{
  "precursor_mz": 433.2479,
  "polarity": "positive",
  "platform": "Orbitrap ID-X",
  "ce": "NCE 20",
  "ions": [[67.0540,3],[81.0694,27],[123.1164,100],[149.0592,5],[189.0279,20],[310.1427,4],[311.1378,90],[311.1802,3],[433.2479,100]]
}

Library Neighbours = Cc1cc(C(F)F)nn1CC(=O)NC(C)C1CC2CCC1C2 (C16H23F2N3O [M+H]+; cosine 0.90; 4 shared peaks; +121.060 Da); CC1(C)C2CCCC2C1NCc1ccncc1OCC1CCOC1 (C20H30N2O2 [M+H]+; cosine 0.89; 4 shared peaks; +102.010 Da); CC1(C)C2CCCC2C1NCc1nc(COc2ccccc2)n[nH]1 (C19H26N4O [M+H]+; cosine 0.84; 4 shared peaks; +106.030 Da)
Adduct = [M+H]+
Neutral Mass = 432.2400
Formula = C22H32F4N2O2
Fragments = 311.1378 C13H19F4N2O2+, 123.1164 C9H15+, 81.0694 C6H9+
Smiles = CC(NC(=O)C(F)(F)C(F)(F)C(=O)NC(C)C1CC2CCC1C2)C1CC2CCC1C2
